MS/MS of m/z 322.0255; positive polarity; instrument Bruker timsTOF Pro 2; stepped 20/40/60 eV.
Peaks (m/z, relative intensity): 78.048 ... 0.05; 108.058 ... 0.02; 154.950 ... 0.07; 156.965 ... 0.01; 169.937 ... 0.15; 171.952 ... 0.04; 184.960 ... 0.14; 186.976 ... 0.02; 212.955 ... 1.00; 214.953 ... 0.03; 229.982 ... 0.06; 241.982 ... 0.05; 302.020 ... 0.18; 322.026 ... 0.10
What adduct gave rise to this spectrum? [M+H]+. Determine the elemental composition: C12H14BrF2NO2. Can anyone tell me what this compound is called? 2-bromo-N-(3,3-difluorobutyl)-5-methoxybenzamide. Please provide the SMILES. COc1ccc(Br)c(C(=O)NCCC(C)(F)F)c1.
